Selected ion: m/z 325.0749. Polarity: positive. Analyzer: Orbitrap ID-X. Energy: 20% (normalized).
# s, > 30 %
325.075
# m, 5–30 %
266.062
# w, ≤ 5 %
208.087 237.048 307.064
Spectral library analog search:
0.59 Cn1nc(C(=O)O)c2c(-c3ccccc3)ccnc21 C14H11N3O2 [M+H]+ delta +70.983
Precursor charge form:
[M+H]+
Possible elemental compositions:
C16H12N4O2S (-1.5 ppm), C11H18ClF4O2P (+2.2 ppm), C9H15F3O9 (+2.5 ppm), C8H11ClF2N8O2 (+4.5 ppm); 42 CHNOPSFCl formulas within 5 ppm
Top-ranked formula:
C16H12N4O2S
Assigned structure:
O=C(O)CSc1nnc2n(-c3ccccc3)c3ccccc3n12
